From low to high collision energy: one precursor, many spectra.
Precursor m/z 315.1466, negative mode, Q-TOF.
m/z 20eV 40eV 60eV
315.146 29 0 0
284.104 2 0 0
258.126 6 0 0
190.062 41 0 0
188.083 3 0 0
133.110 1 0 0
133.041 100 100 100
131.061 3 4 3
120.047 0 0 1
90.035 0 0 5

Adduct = [M-H]-
Formula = C16H20N4O3
Name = 3-(butan-2-yl)-N-{3-[(methylcarbamoyl)amino]phenyl}-1,2-oxazole-5-carboxamide
Smiles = C(=O)(NC)Nc1cccc(NC(=O)c2cc(C(C)CC)no2)c1
